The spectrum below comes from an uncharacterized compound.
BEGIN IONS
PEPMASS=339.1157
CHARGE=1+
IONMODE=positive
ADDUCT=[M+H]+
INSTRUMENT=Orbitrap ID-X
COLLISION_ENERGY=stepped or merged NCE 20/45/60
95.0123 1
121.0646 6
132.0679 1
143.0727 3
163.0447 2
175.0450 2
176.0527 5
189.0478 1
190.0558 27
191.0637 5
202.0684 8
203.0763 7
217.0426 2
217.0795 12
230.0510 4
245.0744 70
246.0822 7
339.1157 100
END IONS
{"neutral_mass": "338.1089", "fragments": "245.0744 C13H13N2OS+, 217.0795 C12H13N2S+, 190.0558 C10H10N2S+", "formula": "C19H18N2O2S", "rdbe": "12", "smiles": "c1(C)nc(-c2ccc(NC(=O)C(C)Oc3ccccc3)cc2)cs1", "name": "N-[4-(2-methyl-1,3-thiazol-4-yl)phenyl]-2-phenoxypropanamide"}
